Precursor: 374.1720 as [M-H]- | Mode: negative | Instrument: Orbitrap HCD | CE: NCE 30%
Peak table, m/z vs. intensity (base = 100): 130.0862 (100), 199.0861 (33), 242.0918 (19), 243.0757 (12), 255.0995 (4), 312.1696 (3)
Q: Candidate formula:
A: C19H25N3O5
Q: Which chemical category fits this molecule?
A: Organic acids and derivatives > Carboxylic acids and derivatives
Q: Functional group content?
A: carboxylic acid; amide; benzene ring; pyrimidine
Q: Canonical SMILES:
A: CCC(C)C(NC(=O)C(C(C)C)n1c(=O)[nH]c2ccccc2c1=O)C(=O)O
Q: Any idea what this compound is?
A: EiM07-17671
